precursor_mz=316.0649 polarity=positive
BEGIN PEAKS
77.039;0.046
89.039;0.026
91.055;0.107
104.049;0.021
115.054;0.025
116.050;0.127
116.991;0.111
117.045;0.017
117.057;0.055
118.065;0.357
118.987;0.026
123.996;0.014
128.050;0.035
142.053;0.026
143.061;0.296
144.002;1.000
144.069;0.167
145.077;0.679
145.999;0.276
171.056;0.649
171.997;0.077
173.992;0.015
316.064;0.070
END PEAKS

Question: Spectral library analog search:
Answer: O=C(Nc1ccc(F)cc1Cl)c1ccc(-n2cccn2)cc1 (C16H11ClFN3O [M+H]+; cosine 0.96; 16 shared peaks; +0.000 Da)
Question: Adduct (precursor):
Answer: [M+H]+
Question: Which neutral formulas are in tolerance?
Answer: C16H11ClFN3O (+0.5 ppm), C17H9N5S (-0.8 ppm), C14H7F2N5O2 (+2.7 ppm), C12H13NO9 (-4.5 ppm); 59 CHNOPSFCl formulas within 10 ppm
Question: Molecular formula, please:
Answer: C16H11ClFN3O
Question: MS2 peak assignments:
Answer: 171.997 C7H4ClFNO+, 145.077 C9H9N2+, 144.069 C9H8N2+, 144.002 C6H4ClFN+, 77.039 C6H5+
Question: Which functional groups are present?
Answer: amide, benzene ring, pyrazole, aryl fluoride, aryl chloride
Question: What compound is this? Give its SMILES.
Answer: O=C(Nc1ccc(Cl)cc1F)c1ccc(-n2cccn2)cc1
Question: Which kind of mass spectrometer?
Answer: Bruker timsTOF Pro 2
Question: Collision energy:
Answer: 40 eV
Question: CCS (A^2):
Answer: 180.5
